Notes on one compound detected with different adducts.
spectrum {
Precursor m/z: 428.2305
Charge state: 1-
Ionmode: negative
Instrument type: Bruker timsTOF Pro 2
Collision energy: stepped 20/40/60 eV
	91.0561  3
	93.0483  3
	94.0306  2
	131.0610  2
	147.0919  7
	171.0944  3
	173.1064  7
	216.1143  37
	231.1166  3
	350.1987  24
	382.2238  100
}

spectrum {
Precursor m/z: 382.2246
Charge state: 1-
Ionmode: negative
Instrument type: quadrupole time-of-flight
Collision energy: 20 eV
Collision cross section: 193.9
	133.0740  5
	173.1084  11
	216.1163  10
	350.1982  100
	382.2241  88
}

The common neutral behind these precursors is 383.2323 from 428.2305 as [M+HCOO]-; 383.2319 from 382.2246 as [M-H]-.
What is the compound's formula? C21H29N5O2
Major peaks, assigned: from the [M+HCOO]- precursor, 382.2238 C21H28N5O2-, 350.1987 C20H24N5O-, 216.1143 C12H14N3O-, 173.1064 C11H13N2-, 147.0919 C9H11N2-
Canonical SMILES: COCCn1nccc1C12CCC(C1)C2C(=O)NCc1cnn2c1CCCC2
